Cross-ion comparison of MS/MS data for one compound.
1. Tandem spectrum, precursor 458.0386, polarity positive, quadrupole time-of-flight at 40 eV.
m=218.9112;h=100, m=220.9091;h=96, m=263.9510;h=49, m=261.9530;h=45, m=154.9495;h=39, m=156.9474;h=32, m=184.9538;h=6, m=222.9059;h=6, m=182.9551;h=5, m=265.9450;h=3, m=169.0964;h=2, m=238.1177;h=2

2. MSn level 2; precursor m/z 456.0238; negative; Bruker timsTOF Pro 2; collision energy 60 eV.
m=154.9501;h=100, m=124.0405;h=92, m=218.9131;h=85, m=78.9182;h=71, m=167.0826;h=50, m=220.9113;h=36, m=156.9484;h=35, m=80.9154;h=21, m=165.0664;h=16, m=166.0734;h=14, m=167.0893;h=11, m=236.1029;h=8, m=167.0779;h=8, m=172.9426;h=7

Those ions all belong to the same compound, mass 457.0313 from 458.0386 as [M+H]+; 457.0311 from 456.0238 as [M-H]-.
- What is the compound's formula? C17H20BrN3O5S
- Product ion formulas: from the [M+H]+ precursor, 261.9530 C8H9BrNO2S+, 218.9112 C6H4BrO2S+, 154.9495 C6H4Br+
- Putative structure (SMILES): CN(CC(=O)N1CC2(C)C(=O)NC(=O)C2(C)C1)S(=O)(=O)c1ccc(Br)cc1
